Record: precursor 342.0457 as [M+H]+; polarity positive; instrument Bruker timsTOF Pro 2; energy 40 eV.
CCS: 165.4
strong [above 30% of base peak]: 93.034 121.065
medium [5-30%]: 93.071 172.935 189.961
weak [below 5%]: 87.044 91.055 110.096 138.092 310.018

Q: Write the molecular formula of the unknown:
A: C13H16BrN3O3
Q: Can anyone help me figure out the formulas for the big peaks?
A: 189.961 C4H5BrN3O+, 172.935 C4H2BrN2O+, 121.065 C8H9O+, 93.071 C7H9+, 93.034 C6H5O+
Q: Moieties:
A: ester; amide; methoxy; pyrazole; aryl bromide
Q: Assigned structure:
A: COC(=O)C1C2CCC(C2)C1NC(=O)c1[nH]ncc1Br
